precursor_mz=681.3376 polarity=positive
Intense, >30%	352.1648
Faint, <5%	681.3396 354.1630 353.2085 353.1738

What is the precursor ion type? [2M+Na]+
Predicted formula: C18H23N3O3
Instrument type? Bruker timsTOF Pro 2
Collision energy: 20 eV
CCS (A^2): 270.7
